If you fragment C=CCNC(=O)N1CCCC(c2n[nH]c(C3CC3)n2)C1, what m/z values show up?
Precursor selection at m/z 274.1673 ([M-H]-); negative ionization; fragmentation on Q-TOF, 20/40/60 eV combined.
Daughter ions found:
{"mass_to_charge": [191.1303, 121.0656, 122.0706, 189.1152], "int": [100, 13, 10, 5]}
Collision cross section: 168.1
